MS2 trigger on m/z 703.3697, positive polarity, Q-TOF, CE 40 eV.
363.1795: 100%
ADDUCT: [2M+Na]+
NEUTRAL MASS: 340.1899
FORMULA: C19H24N4O2
